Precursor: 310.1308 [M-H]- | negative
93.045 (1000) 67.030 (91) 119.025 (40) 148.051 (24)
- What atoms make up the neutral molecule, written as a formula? C16H17N5O2
- What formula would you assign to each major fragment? 119.025 C6H3N2O-, 93.045 C5H5N2-
- Tentative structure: o1cccc1-c1cc(NC(=O)Cc2cncnc2)n(C(C)C)n1
- MS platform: Orbitrap ID-X
- CE: NCE 60%
